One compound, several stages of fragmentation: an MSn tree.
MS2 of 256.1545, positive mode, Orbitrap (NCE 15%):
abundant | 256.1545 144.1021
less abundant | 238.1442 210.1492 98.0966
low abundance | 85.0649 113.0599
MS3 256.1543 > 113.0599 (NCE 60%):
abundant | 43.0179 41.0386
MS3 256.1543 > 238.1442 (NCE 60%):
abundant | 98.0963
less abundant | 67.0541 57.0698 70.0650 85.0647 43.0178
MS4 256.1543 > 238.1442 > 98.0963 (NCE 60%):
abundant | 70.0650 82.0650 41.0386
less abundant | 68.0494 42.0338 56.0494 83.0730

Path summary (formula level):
C13H22NO4+ -(C7H13NO2)-> C6H9O2+
C13H22NO4+ -(H2O)-> C13H20NO3+ -(C7H8O3)-> C6H12N+
{"adduct": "[M+H]+", "formula": "C13H21NO4", "name": "3-methyl-1-(oxane-3-carbonyl)piperidine-2-carboxylic acid", "smiles": "C1(C(=O)O)C(C)CCCN1C(=O)C1CCCOC1"}
